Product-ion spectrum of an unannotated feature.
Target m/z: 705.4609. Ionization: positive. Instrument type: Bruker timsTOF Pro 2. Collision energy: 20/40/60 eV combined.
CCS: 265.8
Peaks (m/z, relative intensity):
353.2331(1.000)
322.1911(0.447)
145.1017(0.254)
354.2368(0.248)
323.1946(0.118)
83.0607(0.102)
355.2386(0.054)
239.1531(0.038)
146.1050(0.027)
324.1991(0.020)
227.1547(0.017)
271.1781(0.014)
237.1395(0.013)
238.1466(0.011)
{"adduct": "[2M+H]+", "precursor_ion": "C42H57N8O2+", "fragments": "353.2331 C21H29N4O+; 322.1911 C20H24N3O+; 145.1017 C11H13+", "formula": "C21H28N4O", "groups": "lactam; secondary amine; benzene ring; imidazole", "smiles": "CN1C(=O)CCC(NCc2ccc3c(c2)CCCC3)C1c1nccn1C"}
